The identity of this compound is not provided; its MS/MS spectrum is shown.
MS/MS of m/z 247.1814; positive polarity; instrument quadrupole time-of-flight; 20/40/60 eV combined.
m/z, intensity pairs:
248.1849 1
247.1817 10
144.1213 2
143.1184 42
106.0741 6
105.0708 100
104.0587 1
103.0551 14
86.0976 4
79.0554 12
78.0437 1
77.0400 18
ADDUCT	[M+H]+
FORMULA	C15H22N2O
NAME	1-(cyclobutylmethyl)-3-methyl-1-(1-phenylethyl)urea
SMILES	CNC(=O)N(CC1CCC1)C(C)c1ccccc1
